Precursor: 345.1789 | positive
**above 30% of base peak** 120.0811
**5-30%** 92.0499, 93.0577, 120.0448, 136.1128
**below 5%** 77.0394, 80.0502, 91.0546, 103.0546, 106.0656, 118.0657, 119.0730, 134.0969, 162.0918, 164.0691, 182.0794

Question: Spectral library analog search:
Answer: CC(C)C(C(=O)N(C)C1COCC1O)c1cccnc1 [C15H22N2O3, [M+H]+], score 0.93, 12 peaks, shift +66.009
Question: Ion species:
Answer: [M+H]+
Question: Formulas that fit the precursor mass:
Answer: C17H23F3N2O2 (+1.3 ppm), C20H25FN2S (-1.8 ppm), C15H20N8O2 (+2.0 ppm), C13H25N6O3P (-2.8 ppm), C20H22F2N2O (+4.7 ppm); 51 CHNOPSFCl formulas within 10 ppm
Question: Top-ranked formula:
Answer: C17H23F3N2O2
Question: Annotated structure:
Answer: CC(C)C(C(=O)N1CCC(CO)(C(F)(F)F)CC1)c1cccnc1
Question: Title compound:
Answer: 1-[4-(hydroxymethyl)-4-(trifluoromethyl)piperidin-1-yl]-3-methyl-2-(pyridin-3-yl)butan-1-one
Question: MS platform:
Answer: Bruker timsTOF Pro 2
Question: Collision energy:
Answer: 60 eV
Question: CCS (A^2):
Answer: 180.6
